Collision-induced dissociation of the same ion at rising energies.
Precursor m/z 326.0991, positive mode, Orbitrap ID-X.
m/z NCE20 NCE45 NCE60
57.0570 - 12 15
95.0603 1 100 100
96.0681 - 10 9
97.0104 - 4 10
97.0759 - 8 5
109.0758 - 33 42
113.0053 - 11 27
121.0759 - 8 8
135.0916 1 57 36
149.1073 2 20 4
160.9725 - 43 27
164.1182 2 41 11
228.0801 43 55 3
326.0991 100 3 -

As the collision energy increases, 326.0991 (C14H20N3O2S2+) gives way to 95.0603 (C5H7N2+) as the dominant ion.
Precursor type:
[M+H]+
For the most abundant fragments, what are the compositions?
228.0801 C9H14N3O2S+; 164.1182 C9H14N3+; 160.9725 C5H5O2S2+; 149.1073 C9H13N2+; 135.0916 C8H11N2+; 109.0758 C6H9N2+; 95.0603 C5H7N2+; 57.0570 C3H7N+
What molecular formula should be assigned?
C14H19N3O2S2
Which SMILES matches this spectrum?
Cc1ccc(S(=O)(=O)N2CCCC(c3ccn(C)n3)C2)s1
